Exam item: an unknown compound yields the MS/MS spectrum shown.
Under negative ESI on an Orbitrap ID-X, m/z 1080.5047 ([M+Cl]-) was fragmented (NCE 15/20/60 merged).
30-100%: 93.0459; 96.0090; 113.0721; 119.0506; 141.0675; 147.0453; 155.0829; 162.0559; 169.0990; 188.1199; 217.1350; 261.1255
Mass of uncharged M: 1045.5345. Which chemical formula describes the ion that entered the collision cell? C50H71ClN13O12-. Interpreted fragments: 217.1350 C13H17N2O-, 119.0506 C8H7O-, 96.0090 C4H2NO2-. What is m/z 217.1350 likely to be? C13H17N2O-. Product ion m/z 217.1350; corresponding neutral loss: C37H54ClN11O11. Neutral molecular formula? C50H71N13O12. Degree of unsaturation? 22. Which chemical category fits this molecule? Organic acids and derivatives > Carboxylic acids and derivatives > Amino acids, peptides, and analogues. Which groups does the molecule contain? carboxylic acid, amide, phenol, primary amine, guanidine, benzene ring, pyrrolidine. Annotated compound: Angiotensin ii. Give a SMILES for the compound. CCC(C)C(NC(=O)C(Cc1ccc(O)cc1)NC(=O)C(NC(=O)C(CCCN=C(N)N)NC(=O)C(N)CC(=O)O)C(C)C)C(=O)NC(Cc1cnc[nH]1)C(=O)N1CCCC1C(=O)NC(Cc1ccccc1)C(=O)O.
